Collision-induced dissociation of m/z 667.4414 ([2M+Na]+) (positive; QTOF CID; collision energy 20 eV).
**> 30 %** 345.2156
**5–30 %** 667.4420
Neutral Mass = 322.2256
Formula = C18H30N2O3
Precursor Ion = C36H60N4NaO6+
Fragments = 345.2156 C18H30N2NaO3+
Rdbe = 5
